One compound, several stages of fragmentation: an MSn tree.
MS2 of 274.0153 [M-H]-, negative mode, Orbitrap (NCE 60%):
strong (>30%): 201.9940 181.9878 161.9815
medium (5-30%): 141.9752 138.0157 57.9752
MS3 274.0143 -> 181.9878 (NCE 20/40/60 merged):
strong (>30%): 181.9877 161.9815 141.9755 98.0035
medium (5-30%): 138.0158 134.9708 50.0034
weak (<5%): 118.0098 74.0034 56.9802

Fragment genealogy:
C11H7F3NO2S- -(C3H5FO2)-> C8H2F2NS-
{"formula": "C11H8F3NO2S", "smiles": "O=C(O)CCc1nc2cc(C(F)(F)F)ccc2s1"}
